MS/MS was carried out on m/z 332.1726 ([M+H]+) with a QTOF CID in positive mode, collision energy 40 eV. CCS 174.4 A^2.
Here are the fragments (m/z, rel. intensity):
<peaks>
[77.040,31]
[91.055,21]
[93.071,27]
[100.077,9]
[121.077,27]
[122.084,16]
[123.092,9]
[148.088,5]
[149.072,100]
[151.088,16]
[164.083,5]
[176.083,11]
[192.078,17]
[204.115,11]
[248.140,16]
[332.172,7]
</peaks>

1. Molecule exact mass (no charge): 331.1644
2. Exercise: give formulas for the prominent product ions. 192.078 C9H10N3O2+; 149.072 C8H9N2O+; 121.077 C7H9N2+
3. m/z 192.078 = C9H10N3O2+
4. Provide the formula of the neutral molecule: C16H21N5O3
5. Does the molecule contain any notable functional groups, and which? amide, morpholine
6. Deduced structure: CCc1nnc(C)cc1C(=O)N1CCOC(C)C1c1nc(C)no1
